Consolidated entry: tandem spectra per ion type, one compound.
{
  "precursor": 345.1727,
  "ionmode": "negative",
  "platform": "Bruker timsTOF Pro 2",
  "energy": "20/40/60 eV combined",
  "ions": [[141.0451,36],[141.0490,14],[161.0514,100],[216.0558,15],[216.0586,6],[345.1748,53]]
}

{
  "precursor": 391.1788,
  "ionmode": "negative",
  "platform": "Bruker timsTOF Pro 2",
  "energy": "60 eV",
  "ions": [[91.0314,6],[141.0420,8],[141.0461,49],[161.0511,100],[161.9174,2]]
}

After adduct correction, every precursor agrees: 346.1800 from 345.1727 as [M-H]-; 346.1806 from 391.1788 as [M+HCOO]-.
1. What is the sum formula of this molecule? C18H23FN4O2
2. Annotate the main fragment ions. from the [M+HCOO]- precursor, 161.0511 C9H6FN2-; 141.0461 C9H5N2-
3. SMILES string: c1cn(-c2ccc(CNC(=O)NC3CCCCC3OC)cc2F)cn1
